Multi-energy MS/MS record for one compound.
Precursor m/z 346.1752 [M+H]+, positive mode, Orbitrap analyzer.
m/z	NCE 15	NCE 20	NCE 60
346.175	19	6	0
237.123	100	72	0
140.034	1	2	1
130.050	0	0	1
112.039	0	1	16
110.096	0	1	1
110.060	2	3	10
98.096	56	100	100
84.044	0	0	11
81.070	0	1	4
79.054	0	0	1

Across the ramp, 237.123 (C12H17N2O3+) is the base peak at the low end and 98.096 (C6H12N+) at the high end.
{"fragments": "237.123 C12H17N2O3+, 112.039 C5H6NO2+, 110.060 C6H8NO+, 98.096 C6H12N+, 84.044 C4H6NO+", "formula": "C18H23N3O4", "smiles": "Cc1cccnc1OCC1CCN(C(=O)CN2C(=O)CCC2=O)CC1"}
